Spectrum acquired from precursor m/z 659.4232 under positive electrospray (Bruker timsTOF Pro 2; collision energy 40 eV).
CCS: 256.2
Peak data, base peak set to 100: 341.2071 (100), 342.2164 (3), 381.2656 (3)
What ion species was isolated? [2M+Na]+
Q: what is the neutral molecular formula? C16H26N6O
